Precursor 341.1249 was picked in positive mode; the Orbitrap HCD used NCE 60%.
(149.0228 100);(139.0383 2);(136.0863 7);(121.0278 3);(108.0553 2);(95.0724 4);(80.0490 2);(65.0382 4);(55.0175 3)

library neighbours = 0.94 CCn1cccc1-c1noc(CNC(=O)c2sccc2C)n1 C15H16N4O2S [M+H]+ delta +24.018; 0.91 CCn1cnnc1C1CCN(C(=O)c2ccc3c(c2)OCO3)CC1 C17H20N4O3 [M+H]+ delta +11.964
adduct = [M+H]+
candidate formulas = C17H16N4O4 (+1.4 ppm), C15H24ClF2O2P (+1.7 ppm), C13H23F2N2O2PS (-2.8 ppm), C15H21N2O5P (-3.5 ppm); 33 CHNOPSFCl formulas within 5 ppm
formula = C17H16N4O4
groups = amide, benzene ring
smiles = CCn1cccc1-c1noc(CNC(=O)c2ccc3c(c2)OCO3)n1
